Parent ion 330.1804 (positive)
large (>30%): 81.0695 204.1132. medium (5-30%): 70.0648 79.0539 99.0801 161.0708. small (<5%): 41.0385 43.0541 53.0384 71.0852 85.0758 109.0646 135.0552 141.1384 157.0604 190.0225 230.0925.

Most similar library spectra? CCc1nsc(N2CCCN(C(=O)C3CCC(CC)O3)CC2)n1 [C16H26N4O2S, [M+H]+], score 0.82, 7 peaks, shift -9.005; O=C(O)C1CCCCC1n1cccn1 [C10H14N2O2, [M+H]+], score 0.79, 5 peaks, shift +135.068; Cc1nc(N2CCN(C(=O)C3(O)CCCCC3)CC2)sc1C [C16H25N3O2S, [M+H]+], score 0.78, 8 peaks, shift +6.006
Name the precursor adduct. [M+H]+
Candidate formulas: C13H23F4N3O2 (+1.5 ppm), C18H23N3O3 (-2.5 ppm), C11H28N3O6P (+4.7 ppm); 18 CHNOPSFCl formulas within 5 ppm
Empirical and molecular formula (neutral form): C18H23N3O3
What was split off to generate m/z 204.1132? C7H10O2
Assigned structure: CC1(C)CCC(C(=O)N2CCN(c3nc4ccccc4o3)CC2)O1
Instrument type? Orbitrap ID-X
Which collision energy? 45% (normalized)
